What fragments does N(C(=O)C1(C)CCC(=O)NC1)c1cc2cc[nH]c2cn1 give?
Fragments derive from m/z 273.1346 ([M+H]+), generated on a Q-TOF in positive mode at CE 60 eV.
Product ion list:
- 90.0342/155
- 107.0606/31
- 117.0451/1000
- 133.0641/22
- 134.0718/144
- 144.0562/30
